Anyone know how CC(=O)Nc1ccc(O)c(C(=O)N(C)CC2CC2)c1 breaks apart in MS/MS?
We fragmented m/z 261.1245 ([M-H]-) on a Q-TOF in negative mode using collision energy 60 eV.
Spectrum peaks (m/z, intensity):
78.036; 42 [C5H4N-]
106.030; 36 [C6H4NO-]
107.038; 100 [C6H5NO-]
118.030; 4 [C7H4NO-]
120.046; 4 [C7H6NO-]
121.053; 7 [C7H7NO-]
134.025; 38 [C7H4NO2-]
144.045; 4 [C9H6NO-]
145.040; 4 [C8H5N2O-]
149.049; 4 [C8H7NO2-]
150.057; 4 [C8H8NO2-]
CCS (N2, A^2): 164.9
